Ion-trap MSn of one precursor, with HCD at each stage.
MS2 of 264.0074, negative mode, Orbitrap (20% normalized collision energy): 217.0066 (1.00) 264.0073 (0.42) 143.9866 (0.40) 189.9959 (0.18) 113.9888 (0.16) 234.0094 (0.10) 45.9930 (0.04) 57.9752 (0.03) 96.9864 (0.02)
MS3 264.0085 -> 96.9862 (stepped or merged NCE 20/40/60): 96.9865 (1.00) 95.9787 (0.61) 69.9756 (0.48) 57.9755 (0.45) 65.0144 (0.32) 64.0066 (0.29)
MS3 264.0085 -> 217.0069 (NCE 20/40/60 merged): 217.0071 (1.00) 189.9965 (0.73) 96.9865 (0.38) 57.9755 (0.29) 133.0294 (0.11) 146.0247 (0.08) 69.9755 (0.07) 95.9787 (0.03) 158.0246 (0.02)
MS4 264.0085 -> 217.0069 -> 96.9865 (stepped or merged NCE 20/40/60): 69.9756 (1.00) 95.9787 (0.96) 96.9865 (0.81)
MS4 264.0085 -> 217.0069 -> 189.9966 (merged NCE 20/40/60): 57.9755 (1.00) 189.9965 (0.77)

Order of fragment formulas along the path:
C10H6N3O4S- -(C7H5NO4)-> C3HN2S-
C10H6N3O4S- -(HNO2)-> C10H5N2O2S- -(C7H4O2)-> C3HN2S-
C10H6N3O4S- -(HNO2)-> C10H5N2O2S- -(CHN)-> C9H4NO2S-
ADDUCT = [M-H]-
FORMULA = C10H7N3O4S
SMILES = O=C(Nc1ncc([N+](=O)[O-])s1)c1ccccc1O
NAME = Tizoxanide
